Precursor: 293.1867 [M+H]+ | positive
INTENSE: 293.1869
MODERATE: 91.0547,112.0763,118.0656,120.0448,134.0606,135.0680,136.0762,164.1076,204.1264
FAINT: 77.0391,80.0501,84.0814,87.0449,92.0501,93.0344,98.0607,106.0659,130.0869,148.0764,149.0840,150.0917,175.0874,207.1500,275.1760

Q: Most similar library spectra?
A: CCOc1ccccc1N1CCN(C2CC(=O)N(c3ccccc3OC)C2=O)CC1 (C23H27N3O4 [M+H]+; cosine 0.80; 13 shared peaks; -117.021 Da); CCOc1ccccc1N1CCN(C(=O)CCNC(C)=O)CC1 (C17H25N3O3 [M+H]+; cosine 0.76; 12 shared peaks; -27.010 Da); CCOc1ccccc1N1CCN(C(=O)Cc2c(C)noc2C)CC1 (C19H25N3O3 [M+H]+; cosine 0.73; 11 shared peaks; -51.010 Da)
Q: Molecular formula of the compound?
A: C16H24N2O3
Q: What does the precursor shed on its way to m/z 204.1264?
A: C4H9O2
Q: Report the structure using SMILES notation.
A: CCOc1ccccc1N1CCN(CCCC(=O)O)CC1
Q: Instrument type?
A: Bruker timsTOF Pro 2
Q: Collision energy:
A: stepped 20/40/60 eV
Q: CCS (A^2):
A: 171.2
